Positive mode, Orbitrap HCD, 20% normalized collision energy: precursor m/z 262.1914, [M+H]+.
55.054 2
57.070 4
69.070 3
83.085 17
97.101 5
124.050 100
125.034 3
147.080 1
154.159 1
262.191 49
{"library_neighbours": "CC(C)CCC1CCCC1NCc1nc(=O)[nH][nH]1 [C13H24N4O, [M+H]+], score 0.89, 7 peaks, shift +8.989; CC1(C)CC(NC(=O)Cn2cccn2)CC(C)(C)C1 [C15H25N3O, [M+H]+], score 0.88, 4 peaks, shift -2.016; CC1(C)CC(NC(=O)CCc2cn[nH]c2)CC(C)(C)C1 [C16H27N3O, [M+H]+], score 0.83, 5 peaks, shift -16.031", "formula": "C15H23N3O", "groups": "amide", "smiles": "n1ncccc1C(=O)NC(C)CCC1CCCCC1"}
